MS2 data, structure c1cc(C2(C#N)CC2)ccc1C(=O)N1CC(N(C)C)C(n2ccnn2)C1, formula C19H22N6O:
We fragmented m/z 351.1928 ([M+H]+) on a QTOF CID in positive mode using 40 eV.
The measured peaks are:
Strong [over 30%] | 115.055 [C9H7+], 170.061 [C11H8NO+]
Medium [5 to 30%] | 96.068 [C5H8N2+], 116.054, 141.058 [C10H7N+], 142.066 [C10H8N+]
Weak [up to 5%] | 95.061 [C5H7N2+], 108.069 [C6H8N2+], 109.076 [C6H9N2+], 140.050 [C10H6N+], 239.118 [C15H15N2O+], 308.163 [C18H20N4O+]
CCS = 193.5
